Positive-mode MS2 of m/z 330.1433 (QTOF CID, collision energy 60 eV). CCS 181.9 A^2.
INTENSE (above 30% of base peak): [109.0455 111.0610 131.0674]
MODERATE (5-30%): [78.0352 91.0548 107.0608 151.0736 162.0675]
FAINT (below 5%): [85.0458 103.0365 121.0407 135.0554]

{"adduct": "[M+H]+", "formula": "C15H18F3N3O2", "smiles": "CNC(=O)c1ccc(C(=O)NC2CCC(C(F)(F)F)CC2)cn1"}
